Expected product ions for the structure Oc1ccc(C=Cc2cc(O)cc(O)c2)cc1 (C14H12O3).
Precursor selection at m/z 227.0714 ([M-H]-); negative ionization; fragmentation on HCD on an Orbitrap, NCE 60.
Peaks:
- above 30% of base peak: 143.0504 / 41.0031
- 5-30%: 181.0662 [C13H9O-] / 119.0503 [C8H7O-] / 117.0347 [C8H5O-] / 115.0555
- below 5%: 185.0611 / 182.0739 [C13H10O-] / 180.0582 / 159.0817 / 157.0660 / 93.0346 [C6H5O-]
